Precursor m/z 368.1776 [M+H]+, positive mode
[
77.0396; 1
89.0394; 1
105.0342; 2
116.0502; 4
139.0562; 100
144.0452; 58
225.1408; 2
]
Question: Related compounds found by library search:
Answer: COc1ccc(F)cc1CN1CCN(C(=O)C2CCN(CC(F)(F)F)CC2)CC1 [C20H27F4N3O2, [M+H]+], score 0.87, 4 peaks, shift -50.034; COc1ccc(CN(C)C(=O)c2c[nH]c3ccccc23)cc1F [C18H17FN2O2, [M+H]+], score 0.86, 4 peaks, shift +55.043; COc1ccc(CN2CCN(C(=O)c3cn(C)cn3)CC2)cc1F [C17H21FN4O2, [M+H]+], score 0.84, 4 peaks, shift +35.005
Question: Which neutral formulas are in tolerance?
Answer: C21H22FN3O2 (+2.0 ppm), C13H29N5O3S2 (-2.3 ppm), C16H28F2NO4P (-5.7 ppm), C12H26ClN7O4 (-8.6 ppm); 59 CHNOPSFCl formulas within 10 ppm
Question: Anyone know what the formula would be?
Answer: C21H22FN3O2
Question: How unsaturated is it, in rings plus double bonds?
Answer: 12
Question: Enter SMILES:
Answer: COc1ccc(CN2CCN(C(=O)c3c[nH]c4ccccc34)CC2)cc1F
Question: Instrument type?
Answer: Bruker timsTOF Pro 2
Question: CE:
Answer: 40 eV
Question: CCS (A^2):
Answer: 193.5
